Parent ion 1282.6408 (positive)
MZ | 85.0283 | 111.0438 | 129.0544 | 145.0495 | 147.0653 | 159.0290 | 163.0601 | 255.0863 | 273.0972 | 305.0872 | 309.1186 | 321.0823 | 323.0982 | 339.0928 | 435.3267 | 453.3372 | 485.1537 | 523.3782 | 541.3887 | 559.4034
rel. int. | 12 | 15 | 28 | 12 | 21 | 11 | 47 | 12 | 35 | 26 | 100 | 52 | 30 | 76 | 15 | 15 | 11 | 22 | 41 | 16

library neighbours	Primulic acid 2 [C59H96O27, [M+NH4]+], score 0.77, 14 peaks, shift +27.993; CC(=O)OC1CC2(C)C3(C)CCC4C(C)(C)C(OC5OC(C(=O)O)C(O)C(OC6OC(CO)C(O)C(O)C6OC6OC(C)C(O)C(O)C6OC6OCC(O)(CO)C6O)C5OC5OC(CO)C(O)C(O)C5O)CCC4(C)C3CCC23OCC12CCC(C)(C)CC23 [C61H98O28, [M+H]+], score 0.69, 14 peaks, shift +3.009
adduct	[M+NH4]+
neutral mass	1264.6088
formula	C60H96O28
fragments	541.3887 C34H53O5+; 339.0928 C12H19O11+; 323.0982 C12H19O10+; 321.0823 C12H17O10+; 309.1186 C12H21O9+; 305.0872 C12H17O9+; 163.0601 C6H11O5+; 129.0544 C6H9O3+
class	Lipids and lipid-like molecules > Prenol lipids > Terpene glycosides
groups	carboxylic acid; ester; alcohol; glycoside
smiles	CC(=O)OC1C(OC(=O)C(C)C)C2(CO)C(CC1(C)C)C1=CCC3C4(C)CCC(OC5OC(C)C(OC6OC(C(=O)O)C(O)C(OC7OC(CO)C(O)C(O)C7OC7OC(CO)C(O)C(O)C7O)C6O)C(O)C5O)C(C)(C)C4CCC3(C)C1(C)C(O)C2O
instrument	Orbitrap ID-X
collision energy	15% (normalized)
